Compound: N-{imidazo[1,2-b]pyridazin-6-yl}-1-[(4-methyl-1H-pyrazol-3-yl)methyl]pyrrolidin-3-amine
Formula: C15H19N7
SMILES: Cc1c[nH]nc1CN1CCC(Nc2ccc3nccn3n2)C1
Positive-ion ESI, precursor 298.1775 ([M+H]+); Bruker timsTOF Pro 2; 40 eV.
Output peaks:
70.0667 3 "C4H8N+" / 95.0613 100 "C5H7N2+" / 120.0566 10 "C6H6N3+" / 135.0672 23 "C6H7N4+" / 136.0882 2 "C7H10N3+" / 159.0675 4 "C8H7N4+" / 161.0826 6 "C8H9N4+" / 175.0855 2 "C8H9N5+" / 175.0989 10 "C9H11N4+" / 176.0947 8 "C8H10N5+" / 187.0991 7 "C10H11N4+" / 204.1250 46 "C10H14N5+"
Collision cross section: 169.9
